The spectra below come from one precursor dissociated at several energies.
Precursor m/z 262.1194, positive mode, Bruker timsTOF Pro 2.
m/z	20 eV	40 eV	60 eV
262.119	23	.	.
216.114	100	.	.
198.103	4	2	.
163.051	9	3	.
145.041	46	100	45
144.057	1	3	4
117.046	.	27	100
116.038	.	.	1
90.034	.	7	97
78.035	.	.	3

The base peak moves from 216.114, C12H14N3O+, at the lowest energy to 117.046, C7H5N2+, at the highest.
Which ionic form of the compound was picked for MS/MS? [M+H]+. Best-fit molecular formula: C13H15N3O3. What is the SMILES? CC(C)C(NC(=O)c1cn2ccccc2n1)C(=O)O.
